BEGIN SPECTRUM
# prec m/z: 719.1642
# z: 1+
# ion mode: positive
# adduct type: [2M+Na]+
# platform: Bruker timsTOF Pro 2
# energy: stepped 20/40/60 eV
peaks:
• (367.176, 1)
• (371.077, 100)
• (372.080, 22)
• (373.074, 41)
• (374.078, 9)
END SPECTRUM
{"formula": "C17H17ClN2O4"}
